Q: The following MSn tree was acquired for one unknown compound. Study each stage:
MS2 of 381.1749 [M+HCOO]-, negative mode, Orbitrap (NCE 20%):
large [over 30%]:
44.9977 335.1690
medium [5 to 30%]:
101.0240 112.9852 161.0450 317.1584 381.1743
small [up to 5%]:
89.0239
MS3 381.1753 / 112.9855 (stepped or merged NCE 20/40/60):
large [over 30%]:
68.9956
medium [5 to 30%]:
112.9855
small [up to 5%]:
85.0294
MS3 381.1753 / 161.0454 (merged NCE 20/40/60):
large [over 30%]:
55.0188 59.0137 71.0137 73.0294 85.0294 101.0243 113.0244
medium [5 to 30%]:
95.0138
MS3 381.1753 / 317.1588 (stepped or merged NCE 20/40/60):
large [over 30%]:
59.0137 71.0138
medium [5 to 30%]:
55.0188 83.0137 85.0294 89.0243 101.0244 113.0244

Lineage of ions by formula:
C16H29O10-, minus C10H20O5 gives C6H9O5-
C16H29O10-, minus CH4O3 gives C15H25O7-
formula	C15H28O8
class	Lipids and lipid-like molecules > Fatty Acyls > Fatty acyl glycosides
smiles	C(C=C)(CO)C(CCO)CCOC1OC(CO)C(O)C(O)C1O
